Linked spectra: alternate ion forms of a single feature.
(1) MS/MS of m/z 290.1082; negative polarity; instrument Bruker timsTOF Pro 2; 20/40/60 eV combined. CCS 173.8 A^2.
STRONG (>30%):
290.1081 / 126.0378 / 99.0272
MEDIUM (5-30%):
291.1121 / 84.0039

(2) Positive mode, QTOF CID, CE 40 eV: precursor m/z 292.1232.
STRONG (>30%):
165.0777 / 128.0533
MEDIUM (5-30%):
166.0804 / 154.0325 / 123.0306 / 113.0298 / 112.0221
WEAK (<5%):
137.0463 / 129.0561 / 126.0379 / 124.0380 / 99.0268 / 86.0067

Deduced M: 291.1155 from 290.1082 as [M-H]-, 291.1159 from 292.1232 as [M+H]+.
Empirical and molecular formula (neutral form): C13H17N5OS. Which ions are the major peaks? from the [M+H]+ precursor, 165.0777 C7H9N4O+, 154.0325 C7H8NOS+, 128.0533 C6H10NS+, 123.0306 C4H3N4O+, 113.0298 C5H7NS+. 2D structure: CC(C)c1ncsc1C(=O)Nc1nnc2n1CCCC2.
